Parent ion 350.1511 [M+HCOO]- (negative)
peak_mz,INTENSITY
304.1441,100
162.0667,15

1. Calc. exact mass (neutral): 305.1528
2. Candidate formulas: C19H19N3O (+0.3 ppm), C11H20F5N3O (+0.8 ppm), C8H22ClF2N7O (-4.4 ppm); 10 CHNOPSFCl formulas within 5 ppm
3. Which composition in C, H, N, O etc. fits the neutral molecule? C19H19N3O
4. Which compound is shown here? CDK5 inhibitor 20-223
5. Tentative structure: O=C(Cc1ccc2ccccc2c1)Nc1cc(C2CCC2)[nH]n1
6. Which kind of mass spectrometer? Orbitrap ID-X
7. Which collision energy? NCE 20%
